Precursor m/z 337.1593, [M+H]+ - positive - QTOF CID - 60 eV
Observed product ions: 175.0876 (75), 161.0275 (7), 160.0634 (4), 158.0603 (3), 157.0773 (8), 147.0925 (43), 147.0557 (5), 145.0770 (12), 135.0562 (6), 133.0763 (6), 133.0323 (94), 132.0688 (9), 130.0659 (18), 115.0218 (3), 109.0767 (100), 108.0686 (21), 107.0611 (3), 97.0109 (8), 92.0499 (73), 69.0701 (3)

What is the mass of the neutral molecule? 336.1508. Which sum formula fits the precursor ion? C17H25N2O3S+. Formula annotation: C17H24N2O3S. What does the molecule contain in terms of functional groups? amide, aniline nitrogen, benzene ring. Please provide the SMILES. O=C(CC1CCS(=O)(=O)C1)Nc1cccc(NC2CCCC2)c1.
